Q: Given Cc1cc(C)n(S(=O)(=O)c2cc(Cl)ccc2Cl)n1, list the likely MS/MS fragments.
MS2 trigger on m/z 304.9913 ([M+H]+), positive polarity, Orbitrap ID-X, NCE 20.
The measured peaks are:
- STRONG (> 30 %): 208.9224, 304.9911
- MEDIUM (5–30 %): 96.0681, 172.9667
- WEAK (≤ 5 %): 95.0603, 111.0552, 128.0022
